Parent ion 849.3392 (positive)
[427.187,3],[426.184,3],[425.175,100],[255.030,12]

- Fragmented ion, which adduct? [2M+H]+
- MolecularFormula: C23H25ClN4O2
- Functional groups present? amide; benzene ring; piperidine; imidazole; aryl chloride
- SMILES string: CCCC(=O)NC1CCN(C(=O)c2ccc3ncn(-c4ccc(Cl)cc4)c3c2)CC1
- MS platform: Bruker timsTOF Pro 2
- Which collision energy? stepped 20/40/60 eV
- CCS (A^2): 283.9
